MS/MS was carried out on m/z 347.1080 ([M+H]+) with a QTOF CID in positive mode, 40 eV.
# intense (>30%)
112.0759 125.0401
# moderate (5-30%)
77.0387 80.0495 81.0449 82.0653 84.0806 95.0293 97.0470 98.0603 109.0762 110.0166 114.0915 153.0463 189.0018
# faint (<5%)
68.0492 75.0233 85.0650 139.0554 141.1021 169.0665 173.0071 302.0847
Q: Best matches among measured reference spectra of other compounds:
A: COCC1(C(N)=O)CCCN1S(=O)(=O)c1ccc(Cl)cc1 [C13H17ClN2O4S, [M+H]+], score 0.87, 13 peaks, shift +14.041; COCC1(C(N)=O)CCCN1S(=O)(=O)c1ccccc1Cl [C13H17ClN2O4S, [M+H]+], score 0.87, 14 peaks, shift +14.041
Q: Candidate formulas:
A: C14H19FN2O5S (+2.5 ppm), C10H24ClN4O3PS (+3.5 ppm), C9H17F3N6O3S (-8.0 ppm), C13H22F3O3PS (+8.1 ppm); 95 CHNOPSFCl formulas within 10 ppm
Q: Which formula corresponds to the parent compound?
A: C14H19FN2O5S
Q: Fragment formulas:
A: 189.0018 C7H6FO3S+, 125.0401 C7H6FO+, 114.0915 C6H12NO+, 112.0759 C6H10NO+, 109.0762 C6H9N2+, 98.0603 C5H8NO+, 95.0293 C6H4F+, 80.0495 C5H6N+
Q: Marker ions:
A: 77.0387 = phenyl
Q: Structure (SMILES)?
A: O(C)c1cc(S(=O)(=O)N2CCCC2(COC)C(N)=O)ccc1F
